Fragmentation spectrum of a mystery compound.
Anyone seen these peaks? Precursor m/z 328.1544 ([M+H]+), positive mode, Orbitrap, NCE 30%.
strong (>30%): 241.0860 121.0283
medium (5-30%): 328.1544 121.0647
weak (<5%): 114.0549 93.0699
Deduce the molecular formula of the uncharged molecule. C19H21NO4. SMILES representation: O=C(c1ccc(OCCOc2ccccc2)cc1)N1CCOCC1.
